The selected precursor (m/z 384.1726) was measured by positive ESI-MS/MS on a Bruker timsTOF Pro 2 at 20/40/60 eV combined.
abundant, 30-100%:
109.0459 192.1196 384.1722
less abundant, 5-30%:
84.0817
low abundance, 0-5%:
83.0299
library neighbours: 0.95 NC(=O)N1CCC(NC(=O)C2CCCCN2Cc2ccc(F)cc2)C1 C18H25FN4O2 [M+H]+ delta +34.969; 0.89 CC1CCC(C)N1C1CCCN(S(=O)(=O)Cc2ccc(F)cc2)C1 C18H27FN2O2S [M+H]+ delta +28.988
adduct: [M+H]+
candidate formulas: C14H27F5NO3P (+1.2 ppm), C21H22FN3O3 (+2.1 ppm), C21H25N3O2S (-3.7 ppm), C14H27FN3O6P (+8.3 ppm); 81 CHNOPSFCl formulas within 10 ppm
formula: C21H22FN3O3
smiles: c1cc(CN2CCCCC2C(=O)Nc2cccc3c2OCC(=O)N3)ccc1F
